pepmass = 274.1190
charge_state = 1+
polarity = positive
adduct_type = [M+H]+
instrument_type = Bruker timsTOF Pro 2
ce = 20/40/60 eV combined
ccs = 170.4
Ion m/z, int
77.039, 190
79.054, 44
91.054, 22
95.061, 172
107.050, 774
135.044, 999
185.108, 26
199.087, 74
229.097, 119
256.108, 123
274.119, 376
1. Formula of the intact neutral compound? C14H15N3O3
2. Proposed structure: Cc1cnn(CC(=O)NCc2ccc(C(=O)O)cc2)c1
